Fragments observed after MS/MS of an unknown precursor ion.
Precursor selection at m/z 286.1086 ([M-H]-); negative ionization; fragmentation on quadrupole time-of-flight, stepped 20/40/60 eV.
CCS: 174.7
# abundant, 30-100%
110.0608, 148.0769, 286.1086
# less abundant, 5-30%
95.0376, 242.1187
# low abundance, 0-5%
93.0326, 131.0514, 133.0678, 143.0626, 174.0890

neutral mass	287.1158
formula	C16H17NO4
rdbe	9
smiles	CC(NC(=O)CCc1ccc(C(=O)O)cc1)c1ccco1
name	4-(2-{[1-(furan-2-yl)ethyl]carbamoyl}ethyl)benzoic acid
